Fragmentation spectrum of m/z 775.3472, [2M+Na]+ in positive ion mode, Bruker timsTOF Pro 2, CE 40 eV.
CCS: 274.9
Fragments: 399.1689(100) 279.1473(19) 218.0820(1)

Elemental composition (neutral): C23H24N2O3. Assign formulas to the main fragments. 399.1689 C23H24N2NaO3+, 279.1473 C16H20N2NaO+. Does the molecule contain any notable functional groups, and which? amide; phenol; benzene ring; pyrrolidine. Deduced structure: O=C(C1CCCN1C(=O)c1ccccc1O)N1CC2(CCC2)c2ccccc21. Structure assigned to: 2-[2-({1',2'-dihydrospiro[cyclobutane-1,3'-indol]-1'-yl}carbonyl)pyrrolidine-1-carbonyl]phenol.
